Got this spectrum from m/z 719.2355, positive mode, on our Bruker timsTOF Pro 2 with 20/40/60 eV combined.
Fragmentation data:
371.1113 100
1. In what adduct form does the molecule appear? [2M+Na]+
2. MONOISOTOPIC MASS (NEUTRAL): 348.1222
3. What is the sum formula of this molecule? C19H16N4O3
4. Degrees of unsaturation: 14
